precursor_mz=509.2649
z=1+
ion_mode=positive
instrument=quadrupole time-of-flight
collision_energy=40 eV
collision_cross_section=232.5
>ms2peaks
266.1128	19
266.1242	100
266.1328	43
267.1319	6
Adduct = [2M+Na]+
Formula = C14H17N3O
